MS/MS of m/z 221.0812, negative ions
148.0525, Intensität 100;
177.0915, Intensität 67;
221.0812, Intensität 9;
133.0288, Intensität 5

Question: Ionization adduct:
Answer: [M-H]-
Question: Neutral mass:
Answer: 222.0892
Question: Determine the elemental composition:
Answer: C12H14O4
Question: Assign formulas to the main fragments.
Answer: 177.0915 C11H13O2-; 148.0525 C9H8O2-; 133.0288 C8H5O2-
Question: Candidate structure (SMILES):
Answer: CCOc1ccc2c(c1)CC(C(=O)O)CO2
Question: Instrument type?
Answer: Orbitrap ID-X
Question: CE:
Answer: stepped or merged NCE 15/20/60
